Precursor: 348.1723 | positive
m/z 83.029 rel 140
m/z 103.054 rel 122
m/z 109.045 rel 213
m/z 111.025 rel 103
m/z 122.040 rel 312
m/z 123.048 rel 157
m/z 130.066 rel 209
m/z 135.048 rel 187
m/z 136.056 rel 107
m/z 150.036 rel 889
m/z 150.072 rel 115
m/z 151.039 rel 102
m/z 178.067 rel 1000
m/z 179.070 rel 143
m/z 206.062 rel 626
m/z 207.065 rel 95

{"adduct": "[M+H]+", "candidate_formulas": "C20H26ClNO2 (-0.5 ppm), C18H22FN3O3 (+1.5 ppm), C13H26ClN7S (-2.5 ppm), C16H27FNO4P (-3.3 ppm), C16H21F4N3O (+8.5 ppm); 51 CHNOPSFCl formulas within 10 ppm", "formula": "C18H22FN3O3", "groups": "amide, lactam, tertiary amine, benzene ring, piperazine, morpholine, aryl fluoride", "smiles": "O=C(c1cc(N2CCCC2=O)ccc1F)N1CCN2CCOCC2C1", "name": "1-(4-fluoro-3-{octahydropyrazino[2,1-c][1,4]oxazine-8-carbonyl}phenyl)pyrrolidin-2-one", "instrument": "Bruker timsTOF Pro 2", "collision_energy": "60 eV", "ccs": "178.9"}
